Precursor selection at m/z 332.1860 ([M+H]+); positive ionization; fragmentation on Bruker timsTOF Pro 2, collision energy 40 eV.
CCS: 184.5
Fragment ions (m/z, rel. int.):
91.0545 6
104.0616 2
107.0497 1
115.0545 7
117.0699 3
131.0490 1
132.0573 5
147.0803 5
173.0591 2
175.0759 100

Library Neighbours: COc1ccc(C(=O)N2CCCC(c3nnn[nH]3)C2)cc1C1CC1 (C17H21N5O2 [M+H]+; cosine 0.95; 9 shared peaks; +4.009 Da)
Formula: C19H25NO4
Fragments: 175.0759 C11H11O2+; 147.0803 C10H11O+; 132.0573 C9H8O+; 115.0545 C9H7+; 91.0545 C7H7+
Smiles: COc1ccc(C(=O)NC2CC(O)C23CCOCC3)cc1C1CC1
